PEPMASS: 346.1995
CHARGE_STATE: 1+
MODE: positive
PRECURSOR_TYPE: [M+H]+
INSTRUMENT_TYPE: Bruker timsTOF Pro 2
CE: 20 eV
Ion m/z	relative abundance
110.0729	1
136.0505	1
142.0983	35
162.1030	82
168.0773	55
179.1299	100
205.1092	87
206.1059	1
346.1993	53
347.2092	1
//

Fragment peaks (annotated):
205.1092 C10H13N4O+, 179.1299 C9H15N4+, 168.0773 C7H10N3O2+, 162.1030 C9H12N3+, 142.0983 C6H12N3O+
The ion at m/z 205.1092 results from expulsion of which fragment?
C6H11N3O
Top-ranked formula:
C16H23N7O2
Double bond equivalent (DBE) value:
9
Can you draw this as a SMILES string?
COCCn1cc(NC(=O)NC2CCCN(c3ncccn3)C2)cn1
